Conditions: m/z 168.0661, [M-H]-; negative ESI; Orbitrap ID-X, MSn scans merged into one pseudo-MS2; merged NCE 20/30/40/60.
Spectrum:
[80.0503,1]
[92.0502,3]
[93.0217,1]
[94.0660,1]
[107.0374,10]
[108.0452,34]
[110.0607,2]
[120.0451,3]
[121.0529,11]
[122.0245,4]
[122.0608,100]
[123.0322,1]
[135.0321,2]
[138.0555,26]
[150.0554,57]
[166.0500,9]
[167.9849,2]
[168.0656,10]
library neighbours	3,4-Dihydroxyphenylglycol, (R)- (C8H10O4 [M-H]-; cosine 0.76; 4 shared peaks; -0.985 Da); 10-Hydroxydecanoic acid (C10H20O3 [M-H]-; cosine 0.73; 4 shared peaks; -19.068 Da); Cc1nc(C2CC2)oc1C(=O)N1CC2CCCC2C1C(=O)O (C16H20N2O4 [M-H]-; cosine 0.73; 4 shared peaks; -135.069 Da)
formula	C8H11NO3
rdbe	4
class	Pyridoxines
np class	Alkaloids / Nicotinic acid alkaloids / Pyridine alkaloids
name	pyridoxine
smiles	Cc1ncc(CO)c(CO)c1O
reported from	Homo sapiens, Escherichia coli
